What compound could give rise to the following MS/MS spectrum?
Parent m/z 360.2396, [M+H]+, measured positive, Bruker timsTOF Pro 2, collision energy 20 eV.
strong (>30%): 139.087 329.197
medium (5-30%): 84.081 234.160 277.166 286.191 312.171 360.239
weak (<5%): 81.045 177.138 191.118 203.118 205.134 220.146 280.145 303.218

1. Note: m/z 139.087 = C7H11N2O+
2. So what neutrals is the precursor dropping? CH5N (methylamine) to 329.197
3. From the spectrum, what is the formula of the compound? C19H29N5O2
4. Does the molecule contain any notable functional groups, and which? amide; methoxy; tertiary amine; piperidine; pyrazole
5. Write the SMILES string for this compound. CNC(=O)c1ccc(C2CCCCN2Cc2cnn(CCOC)c2)n1C
